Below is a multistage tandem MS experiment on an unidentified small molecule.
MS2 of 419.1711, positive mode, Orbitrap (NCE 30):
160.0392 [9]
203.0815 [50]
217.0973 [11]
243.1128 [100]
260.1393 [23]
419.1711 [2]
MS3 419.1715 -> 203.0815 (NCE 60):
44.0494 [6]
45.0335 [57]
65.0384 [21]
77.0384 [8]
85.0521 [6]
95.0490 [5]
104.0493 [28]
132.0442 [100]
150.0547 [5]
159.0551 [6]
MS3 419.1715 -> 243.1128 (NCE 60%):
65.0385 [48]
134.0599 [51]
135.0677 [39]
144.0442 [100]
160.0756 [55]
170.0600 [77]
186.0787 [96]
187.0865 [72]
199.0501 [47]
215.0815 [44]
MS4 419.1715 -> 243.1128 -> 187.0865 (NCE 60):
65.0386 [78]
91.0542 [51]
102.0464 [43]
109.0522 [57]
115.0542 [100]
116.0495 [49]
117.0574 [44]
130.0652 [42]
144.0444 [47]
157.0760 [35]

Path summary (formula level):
C23H23N4O4+ -(C12H12N2O2)-> C11H11N2O2+
C23H23N4O4+ -(C9H8N2O2)-> C14H15N2O2+ -(C3H4O)-> C11H11N2O+
PRECURSOR_TYPE: [M+H]+
Best-fit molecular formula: C23H22N4O4
Identify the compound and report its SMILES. CCOc1ccc(-c2ccc(=O)n(CCNC(=O)Cc3noc4ccccc34)n2)cc1
